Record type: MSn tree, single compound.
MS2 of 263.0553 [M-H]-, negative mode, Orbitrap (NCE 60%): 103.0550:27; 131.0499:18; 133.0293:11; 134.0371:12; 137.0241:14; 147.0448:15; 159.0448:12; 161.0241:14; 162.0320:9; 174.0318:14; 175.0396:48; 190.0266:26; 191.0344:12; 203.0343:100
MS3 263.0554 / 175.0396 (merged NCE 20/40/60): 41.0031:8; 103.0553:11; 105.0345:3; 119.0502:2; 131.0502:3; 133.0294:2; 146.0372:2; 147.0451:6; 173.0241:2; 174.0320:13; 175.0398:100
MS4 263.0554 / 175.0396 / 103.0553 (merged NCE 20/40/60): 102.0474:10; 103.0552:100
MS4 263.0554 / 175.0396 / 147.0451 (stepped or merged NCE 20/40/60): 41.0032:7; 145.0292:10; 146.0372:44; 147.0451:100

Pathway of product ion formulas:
C13H11O6-, minus C3H4O3 gives C10H7O3-, minus CO gives C9H7O2-
Formula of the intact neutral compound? C13H12O6. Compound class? Benzopyrans / 1-benzopyrans. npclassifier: Polyketides / Chromanes. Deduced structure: CC1(O)Cc2oc3cc(O)c(O)cc3c(=O)c2CO1. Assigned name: Penialidin F.
